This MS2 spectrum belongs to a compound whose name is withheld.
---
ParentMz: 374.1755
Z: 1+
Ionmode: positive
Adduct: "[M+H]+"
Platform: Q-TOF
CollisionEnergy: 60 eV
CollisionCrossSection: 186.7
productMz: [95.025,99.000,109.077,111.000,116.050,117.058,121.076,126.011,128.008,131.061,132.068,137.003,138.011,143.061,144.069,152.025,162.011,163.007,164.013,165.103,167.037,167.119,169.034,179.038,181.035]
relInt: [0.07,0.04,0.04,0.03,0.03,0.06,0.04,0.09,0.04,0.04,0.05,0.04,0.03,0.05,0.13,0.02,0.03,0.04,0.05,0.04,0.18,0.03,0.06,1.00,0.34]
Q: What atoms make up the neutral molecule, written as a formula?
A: C19H24ClN5O
Q: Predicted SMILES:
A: CCn1nccc1C1OCCC1CNCc1nc2cc(Cl)ccc2n1C
